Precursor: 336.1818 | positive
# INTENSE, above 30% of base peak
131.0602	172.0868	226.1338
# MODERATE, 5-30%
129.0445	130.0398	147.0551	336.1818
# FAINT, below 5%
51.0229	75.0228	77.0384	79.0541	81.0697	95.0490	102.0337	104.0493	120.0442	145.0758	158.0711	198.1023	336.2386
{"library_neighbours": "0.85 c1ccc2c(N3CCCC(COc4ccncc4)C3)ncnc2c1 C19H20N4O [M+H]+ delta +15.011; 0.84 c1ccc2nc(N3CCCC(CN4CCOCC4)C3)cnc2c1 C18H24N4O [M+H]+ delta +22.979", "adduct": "[M+H]+", "neutral_mass": "335.1746", "formula": "C19H21N5O", "diagnostic_ions": "77.0384 = phenyl", "smiles": "Cc1cnc(OCC2CCCN(c3cnc4ccccc4n3)C2)nc1", "instrument": "Orbitrap ID-X, MSn scans merged into one pseudo-MS2", "collision_energy": "merged NCE 15/20/30/40/60"}
